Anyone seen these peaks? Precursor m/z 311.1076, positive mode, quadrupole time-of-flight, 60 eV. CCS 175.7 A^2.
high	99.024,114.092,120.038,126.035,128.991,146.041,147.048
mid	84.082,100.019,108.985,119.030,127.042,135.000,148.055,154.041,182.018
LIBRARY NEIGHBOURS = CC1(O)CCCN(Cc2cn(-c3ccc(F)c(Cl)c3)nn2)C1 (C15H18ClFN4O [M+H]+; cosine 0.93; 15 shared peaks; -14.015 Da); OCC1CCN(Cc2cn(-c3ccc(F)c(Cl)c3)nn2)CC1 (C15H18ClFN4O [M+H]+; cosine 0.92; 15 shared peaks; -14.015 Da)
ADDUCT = [M+H]+
NEUTRAL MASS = 310.0997
FORMULA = C14H16ClFN4O
PRECURSOR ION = C14H17ClFN4O+
SMILES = OCC1CCCN1Cc1cn(-c2cc(F)cc(Cl)c2)nn1
